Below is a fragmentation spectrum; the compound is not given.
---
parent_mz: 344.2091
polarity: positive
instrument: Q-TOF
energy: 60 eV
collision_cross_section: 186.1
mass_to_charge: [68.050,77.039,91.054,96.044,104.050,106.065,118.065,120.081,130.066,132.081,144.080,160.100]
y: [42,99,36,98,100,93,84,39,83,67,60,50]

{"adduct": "[M+H]+", "formula": "C18H25N5O2", "rdbe": "9", "groups": "amide, methoxy, aniline nitrogen, benzene ring, piperazine", "smiles": "CCC1CN(c2ccccc2)CCN1C(=O)c1cn(CCOC)nn1"}
